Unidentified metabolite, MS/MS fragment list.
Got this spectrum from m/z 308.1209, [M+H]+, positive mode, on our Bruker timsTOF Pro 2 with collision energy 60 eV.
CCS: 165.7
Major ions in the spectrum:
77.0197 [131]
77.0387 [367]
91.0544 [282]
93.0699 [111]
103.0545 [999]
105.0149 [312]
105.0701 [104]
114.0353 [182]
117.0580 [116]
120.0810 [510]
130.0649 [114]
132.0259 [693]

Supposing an [M+H]+ ion, M works out to 308.1209 - 1.0073 = 307.1136 Da.
Elemental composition C15H15F2N3O2 (+1.3 ppm, RDBE 9), picked from 38 formulas within 10 ppm.
My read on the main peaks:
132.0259 C5H4F2NO+, loss of C10H12N2O
130.0649 C9H8N+, loss of C6H8F2N2O2
120.0810 C8H10N+, loss of C7H6F2N2O2
114.0353 C5H5FNO+, loss of C10H11FN2O
103.0545 C8H7+, loss of C7H9F2N3O2
91.0544 C7H7+, loss of C8H9F2N3O2; benzyl/tropylium
77.0387 C6H5+, loss of C9H11F2N3O2; phenyl
Proposed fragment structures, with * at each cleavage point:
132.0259 *Cc1ncoc1C(F)F
120.0810 *NCC(*)c1ccccc1
103.0545 *CC(*)c1ccccc1
91.0544 *C(*)c1ccccc1
Best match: O=C1CN(Cc2ncoc2C(F)F)C(c2ccccc2)CN1 [C15H15F2N3O2]
